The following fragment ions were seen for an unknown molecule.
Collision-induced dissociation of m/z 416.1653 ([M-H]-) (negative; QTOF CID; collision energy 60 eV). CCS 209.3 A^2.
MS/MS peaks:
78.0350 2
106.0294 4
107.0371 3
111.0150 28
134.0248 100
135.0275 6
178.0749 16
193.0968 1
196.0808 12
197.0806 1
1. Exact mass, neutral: 417.1722
2. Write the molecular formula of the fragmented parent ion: C21H26N3O4S-
3. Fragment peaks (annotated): 196.0808 C10H14NOS-; 178.0749 C9H10N2O2-; 134.0248 C7H4NO2-; 111.0150 C5H5NS-; 106.0294 C6H4NO-
4. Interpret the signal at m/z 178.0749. C9H10N2O2-
5. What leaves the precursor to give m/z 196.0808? C11H12N2O3
6. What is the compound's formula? C21H27N3O4S
7. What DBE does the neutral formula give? 10
8. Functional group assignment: amide, methoxy, benzene ring, thiophene
9. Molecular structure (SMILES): COc1ccc(NC(=O)CN(C)C(=O)c2sc(NC(=O)C(C)(C)C)cc2C)cc1
